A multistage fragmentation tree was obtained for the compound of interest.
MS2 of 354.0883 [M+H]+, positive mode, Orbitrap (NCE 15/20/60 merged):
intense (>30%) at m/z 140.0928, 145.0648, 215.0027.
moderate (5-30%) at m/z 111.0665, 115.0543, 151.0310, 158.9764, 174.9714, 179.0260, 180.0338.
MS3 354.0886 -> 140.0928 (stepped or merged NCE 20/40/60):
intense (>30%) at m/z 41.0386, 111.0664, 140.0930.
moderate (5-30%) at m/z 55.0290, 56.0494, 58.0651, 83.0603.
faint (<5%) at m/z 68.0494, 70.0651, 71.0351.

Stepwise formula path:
C15H18Cl2N5O+ -(C10H8Cl2O)-> C5H10N5+
{"formula": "C15H17Cl2N5O", "smiles": "Clc1ccc2c(c1Cl)OCCCC2NCc1nnnn1C1CC1", "name": "8,9-dichloro-N-[(1-cyclopropyl-1H-1,2,3,4-tetrazol-5-yl)methyl]-2,3,4,5-tetrahydro-1-benzoxepin-5-amine"}
